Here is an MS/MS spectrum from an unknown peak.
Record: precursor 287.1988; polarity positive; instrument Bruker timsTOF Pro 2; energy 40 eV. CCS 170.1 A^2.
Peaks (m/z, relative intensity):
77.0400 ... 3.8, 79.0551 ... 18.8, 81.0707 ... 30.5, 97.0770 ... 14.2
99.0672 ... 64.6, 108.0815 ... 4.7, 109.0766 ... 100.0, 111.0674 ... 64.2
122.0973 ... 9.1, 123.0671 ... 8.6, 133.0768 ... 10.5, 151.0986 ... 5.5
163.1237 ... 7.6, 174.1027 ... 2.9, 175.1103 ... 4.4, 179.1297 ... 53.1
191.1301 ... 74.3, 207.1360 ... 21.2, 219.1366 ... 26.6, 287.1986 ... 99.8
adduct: [M+H]+
formula: C15H22N6
smiles: Cc1cc(C)n(Cc2nnc(N3CC4CCC3C4)n2C)n1
